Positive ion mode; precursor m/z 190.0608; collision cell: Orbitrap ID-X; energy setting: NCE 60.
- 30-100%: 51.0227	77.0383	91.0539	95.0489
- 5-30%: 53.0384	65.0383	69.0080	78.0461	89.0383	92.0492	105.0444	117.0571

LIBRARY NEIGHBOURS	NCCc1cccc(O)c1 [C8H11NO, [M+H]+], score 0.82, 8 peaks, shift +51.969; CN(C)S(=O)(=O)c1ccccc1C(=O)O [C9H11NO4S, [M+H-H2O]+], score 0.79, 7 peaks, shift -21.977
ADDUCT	[M+H]+
FORMULA	C9H7N3O2
FRAGMENTS	78.0461 C6H6+, 77.0383 C6H5+
DIAGNOSTIC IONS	77.0383 = phenyl
SMILES	O=C(O)c1cnnn1-c1ccccc1
